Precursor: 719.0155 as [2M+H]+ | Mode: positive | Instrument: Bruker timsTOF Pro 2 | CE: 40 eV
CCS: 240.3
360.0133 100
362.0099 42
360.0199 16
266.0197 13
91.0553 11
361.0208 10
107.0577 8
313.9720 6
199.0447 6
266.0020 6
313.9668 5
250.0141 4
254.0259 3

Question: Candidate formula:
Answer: C14H14ClNO4S2
Question: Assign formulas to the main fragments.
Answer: 91.0553 C7H7+
Question: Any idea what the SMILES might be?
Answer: O=C(NCc1ccc(S(=O)(=O)CCO)cc1)c1ccc(Cl)s1
